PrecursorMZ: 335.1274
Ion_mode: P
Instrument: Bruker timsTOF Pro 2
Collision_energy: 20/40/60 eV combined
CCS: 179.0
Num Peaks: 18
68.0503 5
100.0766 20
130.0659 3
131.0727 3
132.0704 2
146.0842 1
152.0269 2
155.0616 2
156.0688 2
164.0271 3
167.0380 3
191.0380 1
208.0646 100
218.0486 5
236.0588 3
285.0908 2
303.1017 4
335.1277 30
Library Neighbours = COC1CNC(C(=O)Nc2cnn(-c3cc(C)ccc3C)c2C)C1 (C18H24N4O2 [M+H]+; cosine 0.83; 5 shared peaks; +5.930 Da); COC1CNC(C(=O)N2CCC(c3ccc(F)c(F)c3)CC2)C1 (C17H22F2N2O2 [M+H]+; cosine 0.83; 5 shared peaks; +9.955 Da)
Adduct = [M+H]+
Formula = C16H19ClN4O2
Precursor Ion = C16H20ClN4O2+
Fragments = 303.1017 C15H16ClN4O+; 218.0486 C11H9ClN3+; 208.0646 C10H11ClN3+; 100.0766 C5H10NO+; 68.0503 C4H6N+
Smiles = COC1CNC(C(=O)Nc2cc(C)n(-c3cccc(Cl)c3)n2)C1
